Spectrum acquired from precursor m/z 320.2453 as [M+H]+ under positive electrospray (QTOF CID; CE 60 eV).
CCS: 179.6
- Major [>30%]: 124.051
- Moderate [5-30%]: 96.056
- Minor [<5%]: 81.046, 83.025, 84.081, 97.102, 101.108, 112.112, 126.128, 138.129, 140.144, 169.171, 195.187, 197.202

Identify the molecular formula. C17H29N5O
In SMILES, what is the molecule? Cn1ccc(NC(=O)N2CCCN(CC3CCCCC3)CC2)n1
